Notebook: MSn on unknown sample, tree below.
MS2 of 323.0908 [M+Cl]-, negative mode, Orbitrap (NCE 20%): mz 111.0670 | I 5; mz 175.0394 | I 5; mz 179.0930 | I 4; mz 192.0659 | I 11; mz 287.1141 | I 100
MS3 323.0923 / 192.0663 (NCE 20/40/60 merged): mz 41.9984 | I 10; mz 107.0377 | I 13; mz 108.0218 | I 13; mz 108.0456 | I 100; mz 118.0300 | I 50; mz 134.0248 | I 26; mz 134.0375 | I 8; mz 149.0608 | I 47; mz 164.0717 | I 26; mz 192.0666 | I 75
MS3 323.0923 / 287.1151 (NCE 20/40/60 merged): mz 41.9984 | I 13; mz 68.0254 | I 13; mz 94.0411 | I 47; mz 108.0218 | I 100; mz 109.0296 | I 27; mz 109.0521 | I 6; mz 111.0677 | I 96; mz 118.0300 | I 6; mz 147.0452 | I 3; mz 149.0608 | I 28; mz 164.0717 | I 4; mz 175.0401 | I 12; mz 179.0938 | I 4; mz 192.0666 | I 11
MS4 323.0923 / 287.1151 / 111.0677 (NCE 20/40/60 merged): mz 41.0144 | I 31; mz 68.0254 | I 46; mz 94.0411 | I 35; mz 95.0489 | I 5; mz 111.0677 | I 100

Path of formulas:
C14H16ClN4O3-, minus C4H6ClN3 gives C10H10NO3-
C14H16ClN4O3-, minus ClH gives C14H15N4O3-, minus C10H8O3 gives C4H7N4-
- Suggest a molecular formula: C14H16N4O3
- SMILES: O=C(NC(C)c1ncn[nH]1)C1Oc2ccccc2OC1C
